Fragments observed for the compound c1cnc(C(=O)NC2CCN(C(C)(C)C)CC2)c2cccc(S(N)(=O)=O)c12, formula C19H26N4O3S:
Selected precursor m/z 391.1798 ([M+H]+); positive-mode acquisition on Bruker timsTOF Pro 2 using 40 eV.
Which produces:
318.0916 100
335.1178 72
84.0816 66
252.0449 56
207.0235 56
264.0441 24
235.0191 22
225.0339 8
253.0392 7
391.1809 6
82.0657 3
234.0341 2
